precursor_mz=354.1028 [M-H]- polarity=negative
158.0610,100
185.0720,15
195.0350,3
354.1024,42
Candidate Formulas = C17H17N5O2S (-0.6 ppm), C17H14F5N3 (-2.0 ppm), C11H19ClF5N3O2 (+4.2 ppm), C10H19F5N3O3P (+4.7 ppm); 82 CHNOPSFCl formulas within 10 ppm
Formula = C17H17N5O2S
Name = 1-(4-methylphenyl)-4-oxo-N-[5-(propan-2-yl)-1,3,4-thiadiazol-2-yl]-1,4-dihydropyridazine-3-carboxamide
Smiles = c1cc(C)ccc1-n1ccc(=O)c(C(=O)Nc2nnc(C(C)C)s2)n1
Instrument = Bruker timsTOF Pro 2
Collision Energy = 20 eV
Ccs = 275.3
